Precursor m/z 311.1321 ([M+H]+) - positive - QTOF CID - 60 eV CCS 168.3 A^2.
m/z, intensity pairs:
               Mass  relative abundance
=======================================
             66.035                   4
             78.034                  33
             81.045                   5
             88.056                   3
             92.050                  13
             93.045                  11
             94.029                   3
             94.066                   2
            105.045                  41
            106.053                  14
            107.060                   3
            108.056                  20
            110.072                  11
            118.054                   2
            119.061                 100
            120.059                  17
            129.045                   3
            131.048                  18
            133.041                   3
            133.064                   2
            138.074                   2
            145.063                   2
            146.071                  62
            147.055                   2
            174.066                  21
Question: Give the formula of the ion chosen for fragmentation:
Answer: C14H17F2N4O2+
Question: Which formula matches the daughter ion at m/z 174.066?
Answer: C9H8N3O+
Question: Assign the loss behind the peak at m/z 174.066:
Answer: C5H9F2NO
Question: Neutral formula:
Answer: C14H16F2N4O2
Question: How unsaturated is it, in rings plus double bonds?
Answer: 8
Question: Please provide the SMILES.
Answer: Cc1cc2ncc(C(=O)N3CCOCC(F)(F)C3)c(C)n2n1
